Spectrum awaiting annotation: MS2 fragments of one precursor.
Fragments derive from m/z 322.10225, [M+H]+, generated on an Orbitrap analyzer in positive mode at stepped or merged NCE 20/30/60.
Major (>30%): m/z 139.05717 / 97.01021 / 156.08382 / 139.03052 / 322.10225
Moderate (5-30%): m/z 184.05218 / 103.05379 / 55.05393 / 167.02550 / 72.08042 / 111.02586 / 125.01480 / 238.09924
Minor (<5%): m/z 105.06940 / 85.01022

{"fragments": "184.05218 C9H11ClNO+, 167.02550 C9H8ClO+, 156.08382 C8H14NS+, 139.05717 C8H11S+, 139.03052 C8H8Cl+, 103.05379 C8H7+, 72.08042 C4H10N+, 55.05393 C4H7+", "diagnostic_ions": "125.01480 = chlorobenzyl", "formula": "C17H20ClNOS", "rdbe": "8", "smiles": "CC(C)(CNC(=O)CCc1cccc(Cl)c1)c1ccsc1"}
